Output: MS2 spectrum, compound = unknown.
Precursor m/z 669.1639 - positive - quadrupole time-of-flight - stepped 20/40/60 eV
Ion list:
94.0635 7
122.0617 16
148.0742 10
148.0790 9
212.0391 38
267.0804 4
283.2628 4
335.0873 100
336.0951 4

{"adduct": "[2M+H]+", "formula": "C13H16F2N2O4S", "smiles": "CC(=O)N(C)c1ccc(S(=O)(=O)N2CC(OC(F)F)C2)cc1"}
